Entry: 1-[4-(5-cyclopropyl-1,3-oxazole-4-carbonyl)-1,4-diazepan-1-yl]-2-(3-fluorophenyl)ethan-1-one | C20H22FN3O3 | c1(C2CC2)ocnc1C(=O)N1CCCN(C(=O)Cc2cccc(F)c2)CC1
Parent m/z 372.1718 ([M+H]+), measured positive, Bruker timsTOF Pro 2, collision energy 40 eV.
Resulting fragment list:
236.1399 : 45 / 193.0979 : 67 / 179.0817 : 11 / 165.0667 : 17 / 136.0398 : 100 / 127.0869 : 9 / 109.0451 : 28 / 108.0447 : 33
CCS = 177.8
